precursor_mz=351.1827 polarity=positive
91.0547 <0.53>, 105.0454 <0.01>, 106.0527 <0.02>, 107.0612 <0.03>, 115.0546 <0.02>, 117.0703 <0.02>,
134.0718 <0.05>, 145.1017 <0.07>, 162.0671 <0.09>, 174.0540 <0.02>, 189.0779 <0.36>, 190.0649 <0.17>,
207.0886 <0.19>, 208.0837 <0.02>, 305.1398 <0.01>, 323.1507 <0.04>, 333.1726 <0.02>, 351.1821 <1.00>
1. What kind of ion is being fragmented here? [M+H]+
2. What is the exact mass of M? 350.1743
3. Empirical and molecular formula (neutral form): C20H22N4O2
4. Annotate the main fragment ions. 207.0886 C9H11N4O2+, 189.0779 C9H9N4O+, 162.0671 C8H8N3O+, 145.1017 C11H13+, 91.0547 C7H7+
5. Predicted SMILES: Cc1cc(C(=O)NCC2(c3ccccc3)CCC2)c2c(=O)[nH]n(C)c2n1
6. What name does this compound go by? 1,6-dimethyl-3-oxo-N-[(1-phenylcyclobutyl)methyl]-1H,2H,3H-pyrazolo[3,4-b]pyridine-4-carboxamide
7. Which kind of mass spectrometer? Bruker timsTOF Pro 2
8. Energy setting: 20/40/60 eV combined
9. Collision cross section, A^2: 186.0
